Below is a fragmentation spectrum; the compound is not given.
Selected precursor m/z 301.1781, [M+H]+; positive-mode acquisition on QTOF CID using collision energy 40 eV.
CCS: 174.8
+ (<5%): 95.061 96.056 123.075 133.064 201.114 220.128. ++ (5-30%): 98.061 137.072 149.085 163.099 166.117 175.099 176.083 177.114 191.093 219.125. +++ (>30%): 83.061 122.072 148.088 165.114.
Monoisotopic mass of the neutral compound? 300.1699
Composition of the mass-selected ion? C15H21N6O+
Label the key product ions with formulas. 219.125 C11H15N4O+; 165.114 C8H13N4+; 163.099 C8H11N4+; 148.088 C8H10N3+; 137.072 C7H9N2O+; 122.072 C6H8N3+; 98.061 C5H8NO+; 83.061 C4H7N2+
m/z 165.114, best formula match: C8H13N4+
What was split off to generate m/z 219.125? C4H6N2
Identify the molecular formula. C15H20N6O
How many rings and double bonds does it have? 9
Can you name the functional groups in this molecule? amide, aniline nitrogen, piperazine, pyrazole, pyrimidine
Candidate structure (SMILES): Cc1cnn(CCC(=O)N2CCN(c3ncccn3)CC2)c1
